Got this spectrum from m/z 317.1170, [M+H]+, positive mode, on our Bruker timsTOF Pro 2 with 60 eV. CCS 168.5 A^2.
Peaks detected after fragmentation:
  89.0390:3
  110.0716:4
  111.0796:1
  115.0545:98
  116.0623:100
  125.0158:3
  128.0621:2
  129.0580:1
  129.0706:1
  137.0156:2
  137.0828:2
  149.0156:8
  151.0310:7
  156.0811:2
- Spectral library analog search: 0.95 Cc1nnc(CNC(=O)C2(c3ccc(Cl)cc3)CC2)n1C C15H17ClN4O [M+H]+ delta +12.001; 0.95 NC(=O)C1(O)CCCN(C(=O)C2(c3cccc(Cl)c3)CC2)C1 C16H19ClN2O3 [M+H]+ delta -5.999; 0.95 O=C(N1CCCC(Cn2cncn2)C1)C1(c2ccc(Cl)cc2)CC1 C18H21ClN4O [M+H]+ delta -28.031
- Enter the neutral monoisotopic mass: 316.1091
- What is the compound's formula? C16H17ClN4O
- Looking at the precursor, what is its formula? C16H18ClN4O+
- What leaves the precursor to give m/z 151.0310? C7H10N4O
- 2D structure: Cc1nnc2n1CCN(C(=O)C1(c3ccc(Cl)cc3)CC1)C2
